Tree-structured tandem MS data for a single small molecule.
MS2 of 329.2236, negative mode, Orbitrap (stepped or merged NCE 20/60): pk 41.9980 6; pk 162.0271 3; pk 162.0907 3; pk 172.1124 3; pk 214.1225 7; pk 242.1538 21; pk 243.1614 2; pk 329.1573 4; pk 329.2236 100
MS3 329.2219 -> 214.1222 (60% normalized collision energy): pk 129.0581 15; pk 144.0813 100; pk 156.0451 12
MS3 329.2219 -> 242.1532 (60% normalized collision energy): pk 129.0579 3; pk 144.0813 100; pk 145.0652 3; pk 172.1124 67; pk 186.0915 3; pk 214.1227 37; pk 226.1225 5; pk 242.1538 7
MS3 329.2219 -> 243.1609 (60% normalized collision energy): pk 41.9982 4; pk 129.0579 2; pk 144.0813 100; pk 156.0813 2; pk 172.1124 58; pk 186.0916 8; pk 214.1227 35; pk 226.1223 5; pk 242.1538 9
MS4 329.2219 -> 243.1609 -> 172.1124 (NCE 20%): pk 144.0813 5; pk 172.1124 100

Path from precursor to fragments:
C20H29N2O2- -(C6H13NO)-> C14H16NO-
C20H29N2O2- -(C4H9NO)-> C16H20NO-
- What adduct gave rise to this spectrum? [M-H]-
- Formula: C20H30N2O2
- Elucidated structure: CC(C)NC(=O)C1(c2ccc(NC(=O)C(C)C)cc2)CCCCC1
